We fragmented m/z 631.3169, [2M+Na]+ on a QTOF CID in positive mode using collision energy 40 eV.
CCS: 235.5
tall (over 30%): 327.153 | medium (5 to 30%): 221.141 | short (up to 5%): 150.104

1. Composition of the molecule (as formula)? C14H20N6O2
2. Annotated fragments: 221.141 C11H17N4O+
3. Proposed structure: COC1CC(c2nc(C3CC3)n[nH]2)N(Cc2noc(C)n2)C1
4. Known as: 3-{[(2S,4R)-2-(3-cyclopropyl-1H-1,2,4-triazol-5-yl)-4-methoxypyrrolidin-1-yl]methyl}-5-methyl-1,2,4-oxadiazole
